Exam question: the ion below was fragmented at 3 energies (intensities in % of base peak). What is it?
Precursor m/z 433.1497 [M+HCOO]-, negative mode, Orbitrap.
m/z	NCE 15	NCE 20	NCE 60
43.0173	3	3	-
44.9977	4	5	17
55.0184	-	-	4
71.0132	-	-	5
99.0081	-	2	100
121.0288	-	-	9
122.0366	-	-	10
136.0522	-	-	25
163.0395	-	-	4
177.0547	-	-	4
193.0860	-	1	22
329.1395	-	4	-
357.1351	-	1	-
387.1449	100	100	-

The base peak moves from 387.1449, C21H23O7-, at the lowest energy to 99.0081, C4H3O3-, at the highest.
Formula	C21H24O7
Np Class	Shikimates and Phenylpropanoids; Lignans; Dibenzylbutyrolactone lignans
Smiles	COc1cc(CC2(O)C(=O)OCC2Cc2ccc(OC)c(OC)c2)ccc1O
Name	Trachelogenin
